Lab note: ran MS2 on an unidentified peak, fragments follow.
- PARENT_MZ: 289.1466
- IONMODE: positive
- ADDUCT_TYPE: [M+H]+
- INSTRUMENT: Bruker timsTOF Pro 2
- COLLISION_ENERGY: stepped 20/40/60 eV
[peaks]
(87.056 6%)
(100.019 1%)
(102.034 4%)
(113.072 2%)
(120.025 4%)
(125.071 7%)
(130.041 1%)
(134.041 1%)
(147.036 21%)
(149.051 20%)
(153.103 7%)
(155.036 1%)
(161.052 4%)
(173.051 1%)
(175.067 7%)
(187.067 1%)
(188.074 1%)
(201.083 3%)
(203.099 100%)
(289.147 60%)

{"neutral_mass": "288.1386", "formula": "C15H17FN4O", "smiles": "N#Cc1ccc(N2CCC(N3CCNC3=O)CC2)c(F)c1", "name": "3-fluoro-4-[4-(2-oxoimidazolidin-1-yl)piperidin-1-yl]benzonitrile"}
